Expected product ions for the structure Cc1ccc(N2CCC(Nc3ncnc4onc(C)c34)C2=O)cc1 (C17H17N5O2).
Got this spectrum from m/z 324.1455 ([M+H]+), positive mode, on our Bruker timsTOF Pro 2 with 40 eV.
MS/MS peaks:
"177.0776","14" "C8H9N4O+"
"174.0911","18" "C11H12NO+"
"150.0668","14"
"146.0972","19" "C10H12N+"
"120.0810","100" "C8H10N+"
"118.0656","10" "C8H8N+"
"107.0251","9"
"91.0548","14" "C7H7+"
